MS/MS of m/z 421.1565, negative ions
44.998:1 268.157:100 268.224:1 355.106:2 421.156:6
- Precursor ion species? [M-H]-
- Neutral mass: 422.1622
- Formula: C22H23ClN6O
- Tentative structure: Cc1cc(Nc2ccccc2)nc(N2CCN(C(=O)Nc3ccc(Cl)cc3)CC2)n1
- Any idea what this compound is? N-(4-CHLOROPHENYL)-4-[4-METHYL-6-(PHENYLAMINO)PYRIMIDIN-2-YL]PIPERAZINE-1-CARBOXAMIDE
- MS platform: Orbitrap ID-X
- Collision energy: 15% (normalized)
